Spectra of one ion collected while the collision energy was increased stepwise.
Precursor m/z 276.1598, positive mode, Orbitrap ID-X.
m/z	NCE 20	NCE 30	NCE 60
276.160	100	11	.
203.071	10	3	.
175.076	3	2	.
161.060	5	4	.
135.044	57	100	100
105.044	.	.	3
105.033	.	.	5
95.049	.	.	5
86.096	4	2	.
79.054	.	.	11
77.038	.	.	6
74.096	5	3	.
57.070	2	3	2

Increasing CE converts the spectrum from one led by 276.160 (C16H22NO3+) to one led by 135.044 (C8H7O2+).
- Adduct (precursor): [M+H]+
- Fragment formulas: 203.071 C12H11O3+, 135.044 C8H7O2+, 79.054 C6H7+
- What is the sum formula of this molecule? C16H21NO3
- Which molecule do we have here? (4E)-N-Isobutyl-5-(1,3-benzodioxol-5-yl)-4-pentenamide
- In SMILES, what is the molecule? CC(C)CNC(=O)CCC=Cc1ccc2c(c1)OCO2
